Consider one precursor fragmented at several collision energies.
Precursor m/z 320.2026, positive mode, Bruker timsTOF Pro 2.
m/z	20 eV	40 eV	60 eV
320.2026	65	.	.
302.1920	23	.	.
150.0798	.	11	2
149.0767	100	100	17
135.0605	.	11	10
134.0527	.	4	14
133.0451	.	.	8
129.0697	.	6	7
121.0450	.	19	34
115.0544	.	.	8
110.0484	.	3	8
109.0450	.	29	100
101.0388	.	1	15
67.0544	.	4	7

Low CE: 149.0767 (C10H10F+) most intense. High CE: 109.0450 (C7H6F+) most intense.
Precursor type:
[M+H]+
Neutral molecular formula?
C19H26FNO2
What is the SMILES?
C1CCC(CNC(=O)C2(c3cccc(F)c3)CCC2)CC1CO
